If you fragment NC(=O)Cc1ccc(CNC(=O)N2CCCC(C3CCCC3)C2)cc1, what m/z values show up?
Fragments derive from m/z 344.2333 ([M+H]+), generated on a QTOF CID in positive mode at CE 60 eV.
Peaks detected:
# above 30% of base peak
105.070
# 5-30%
95.086, 79.054, 77.039, 81.070, 103.055, 131.050, 154.160, 67.054
# below 5%
93.070, 100.076, 98.060, 86.060
CCS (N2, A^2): 190.9
